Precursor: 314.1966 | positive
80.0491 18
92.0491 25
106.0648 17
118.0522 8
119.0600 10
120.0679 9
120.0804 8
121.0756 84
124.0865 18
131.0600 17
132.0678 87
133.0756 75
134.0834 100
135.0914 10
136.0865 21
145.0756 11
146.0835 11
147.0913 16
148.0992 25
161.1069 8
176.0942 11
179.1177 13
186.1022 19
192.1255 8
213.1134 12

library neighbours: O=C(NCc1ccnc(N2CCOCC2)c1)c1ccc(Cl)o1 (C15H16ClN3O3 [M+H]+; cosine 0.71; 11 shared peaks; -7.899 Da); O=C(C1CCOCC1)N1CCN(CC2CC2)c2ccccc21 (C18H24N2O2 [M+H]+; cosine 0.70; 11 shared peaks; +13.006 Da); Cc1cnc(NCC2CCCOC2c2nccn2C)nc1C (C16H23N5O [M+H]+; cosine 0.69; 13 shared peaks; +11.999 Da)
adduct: [M+H]+
candidate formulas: C9H27N7O3S (-0.9 ppm), C13H28FNO6 (-2.4 ppm), C17H23N5O (-3.0 ppm); 10 CHNOPSFCl formulas within 5 ppm
formula: C17H23N5O
fragments: 148.0992 C9H12N2+, 134.0834 C8H10N2+, 133.0756 C8H9N2+, 132.0678 C8H8N2+, 121.0756 C7H9N2+
smiles: Cc1cnc(NCc2ccnc(N3CCOC(C)C3)c2)nc1C
instrument: Orbitrap ID-X
collision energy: NCE 60%
